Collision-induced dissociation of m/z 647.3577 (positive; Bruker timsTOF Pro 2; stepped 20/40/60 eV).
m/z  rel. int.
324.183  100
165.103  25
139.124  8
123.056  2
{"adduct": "[2M+H]+", "formula": "C18H21N5O", "precursor_ion": "C36H43N10O2+", "smiles": "CCCn1nc(C)c(C(=O)Nc2cccc(-c3ccn[nH]3)c2)c1C"}
